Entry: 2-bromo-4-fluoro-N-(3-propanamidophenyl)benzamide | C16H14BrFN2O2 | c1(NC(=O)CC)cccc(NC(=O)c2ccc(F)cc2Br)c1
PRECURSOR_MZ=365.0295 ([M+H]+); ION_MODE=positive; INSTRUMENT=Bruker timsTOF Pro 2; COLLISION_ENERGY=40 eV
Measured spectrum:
92.0496 8 C6H6N+
110.0605 27
135.0557 6 C7H7N2O+
200.9353 100 C7H3BrFO+
309.0046 7 C13H11BrFN2O+
CCS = 174.9
